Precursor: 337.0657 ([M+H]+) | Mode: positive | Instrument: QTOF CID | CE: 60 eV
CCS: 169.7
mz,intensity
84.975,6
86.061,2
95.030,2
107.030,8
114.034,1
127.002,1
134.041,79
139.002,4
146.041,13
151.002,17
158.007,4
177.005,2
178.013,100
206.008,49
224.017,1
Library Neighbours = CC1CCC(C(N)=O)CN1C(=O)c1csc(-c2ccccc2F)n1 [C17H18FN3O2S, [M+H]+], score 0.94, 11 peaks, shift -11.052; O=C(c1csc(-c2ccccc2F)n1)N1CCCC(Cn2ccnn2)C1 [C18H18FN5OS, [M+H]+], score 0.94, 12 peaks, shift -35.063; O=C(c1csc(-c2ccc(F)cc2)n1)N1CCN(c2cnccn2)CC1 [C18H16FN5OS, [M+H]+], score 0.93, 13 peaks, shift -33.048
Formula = C15H13FN2O4S
Fragments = 206.008 C10H5FNOS+, 139.002 C6H3O4+
Smiles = O=C(O)C1CN(C(=O)c2csc(-c3ccccc3F)n2)CCO1
